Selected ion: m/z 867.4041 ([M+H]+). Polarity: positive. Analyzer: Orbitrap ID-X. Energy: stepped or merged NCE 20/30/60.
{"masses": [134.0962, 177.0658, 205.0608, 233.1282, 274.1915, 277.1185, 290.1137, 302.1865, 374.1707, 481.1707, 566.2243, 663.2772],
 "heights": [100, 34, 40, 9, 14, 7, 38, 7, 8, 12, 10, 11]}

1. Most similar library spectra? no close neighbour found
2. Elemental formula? C45H54N8O10
3. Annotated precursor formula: C45H55N8O10+
4. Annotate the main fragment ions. 134.0962 C9H12N+
5. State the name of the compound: Pristinamycin IA
6. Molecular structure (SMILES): CCC1NC(=O)C(NC(=O)c2ncccc2O)C(C)OC(=O)C(c2ccccc2)NC(=O)C2CC(=O)CCN2C(=O)C(Cc2ccc(N(C)C)cc2)N(C)C(=O)C2CCCN2C1=O
7. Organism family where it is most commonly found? Streptomycetaceae
